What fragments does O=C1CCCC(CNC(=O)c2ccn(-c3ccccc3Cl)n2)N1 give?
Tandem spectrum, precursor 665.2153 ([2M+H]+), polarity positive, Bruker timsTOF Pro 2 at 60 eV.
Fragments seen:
[315.101[100.0];205.017[18.5];112.076[7.1]]
CCS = 242.3
